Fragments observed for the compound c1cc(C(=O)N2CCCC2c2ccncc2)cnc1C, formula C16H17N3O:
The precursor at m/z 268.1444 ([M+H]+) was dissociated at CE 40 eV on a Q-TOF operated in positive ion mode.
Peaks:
30-100%: 120.045 [C7H6NO+], 92.050 [C6H6N+], 80.050 [C5H6N+]
5-30%: 122.061 [C7H8NO+], 94.065 [C6H8N+], 147.092 [C9H11N2+]
